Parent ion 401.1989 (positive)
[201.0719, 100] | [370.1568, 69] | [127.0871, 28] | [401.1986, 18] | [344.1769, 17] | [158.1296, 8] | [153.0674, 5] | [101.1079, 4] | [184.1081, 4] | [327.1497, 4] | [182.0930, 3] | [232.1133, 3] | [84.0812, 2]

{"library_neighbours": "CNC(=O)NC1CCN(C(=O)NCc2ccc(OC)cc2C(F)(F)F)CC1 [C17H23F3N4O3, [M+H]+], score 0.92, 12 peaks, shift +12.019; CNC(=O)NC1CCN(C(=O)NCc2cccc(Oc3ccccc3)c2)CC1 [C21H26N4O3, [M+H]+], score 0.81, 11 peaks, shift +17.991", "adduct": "[M+H]+", "neutral_mass": "400.1911", "formula": "C21H25FN4O3", "rdbe": "11", "groups": "urea, benzene ring, piperidine, aryl fluoride", "name": "N-{[2-(3-fluorophenoxy)phenyl]methyl}-4-[(methylcarbamoyl)amino]piperidine-1-carboxamide", "smiles": "CNC(=O)NC1CCN(C(=O)NCc2ccccc2Oc2cccc(F)c2)CC1", "instrument": "Bruker timsTOF Pro 2", "collision_energy": "20 eV", "ccs": "190.0"}
